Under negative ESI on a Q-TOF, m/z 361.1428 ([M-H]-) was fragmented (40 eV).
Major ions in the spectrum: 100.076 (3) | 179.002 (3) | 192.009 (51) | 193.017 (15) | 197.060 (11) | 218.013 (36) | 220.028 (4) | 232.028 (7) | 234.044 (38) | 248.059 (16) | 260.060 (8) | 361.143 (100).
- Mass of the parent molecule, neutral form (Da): 362.1510
- Composition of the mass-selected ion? C18H22ClN4O2-
- Formula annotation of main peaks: 260.060 C13H11ClN3O-; 248.059 C12H11ClN3O-; 234.044 C11H9ClN3O-; 218.013 C10H5ClN3O-; 193.017 C9H6ClN2O-
- Label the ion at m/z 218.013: C10H5ClN3O-
- How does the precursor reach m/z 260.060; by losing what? C5H11NO
- State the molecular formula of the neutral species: C18H23ClN4O2
- Note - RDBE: 9
- Present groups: amide; tertiary amine; benzene ring; piperazine; pyrimidine; aryl chloride
- Translate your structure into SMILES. C1CN(C(=O)C(C)(C)C)CCN1Cc1nc2ccc(Cl)cc2c(=O)[nH]1
- Common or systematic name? 6-chloro-2-{[4-(2,2-dimethylpropanoyl)piperazin-1-yl]methyl}-3,4-dihydroquinazolin-4-one
